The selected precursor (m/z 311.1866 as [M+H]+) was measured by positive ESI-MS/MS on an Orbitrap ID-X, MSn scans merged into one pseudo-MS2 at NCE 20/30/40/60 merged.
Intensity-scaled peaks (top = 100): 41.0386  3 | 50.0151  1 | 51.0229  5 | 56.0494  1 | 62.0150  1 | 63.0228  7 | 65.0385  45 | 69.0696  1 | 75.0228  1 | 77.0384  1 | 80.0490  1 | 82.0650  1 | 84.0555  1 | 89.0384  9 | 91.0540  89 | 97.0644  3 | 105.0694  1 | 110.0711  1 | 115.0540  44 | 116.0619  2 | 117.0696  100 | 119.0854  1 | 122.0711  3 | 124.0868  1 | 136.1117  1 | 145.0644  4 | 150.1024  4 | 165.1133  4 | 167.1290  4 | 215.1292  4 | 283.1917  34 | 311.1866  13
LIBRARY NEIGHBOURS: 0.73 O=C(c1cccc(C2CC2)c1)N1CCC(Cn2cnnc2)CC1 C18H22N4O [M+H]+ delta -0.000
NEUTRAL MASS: 310.1794
CANDIDATE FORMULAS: C18H22N4O (-0.1 ppm), C10H24ClFN8 (-1.0 ppm), C11H19FN10 (+4.9 ppm); 12 CHNOPSFCl formulas within 5 ppm
FORMULA: C18H22N4O
FRAGMENTS: 117.0696 C9H9+, 91.0540 C7H7+, 65.0385 C5H5+
SMILES: Cc1nc(C2CCN(C(=O)C3(c4ccccc4)CC3)CC2)n[nH]1
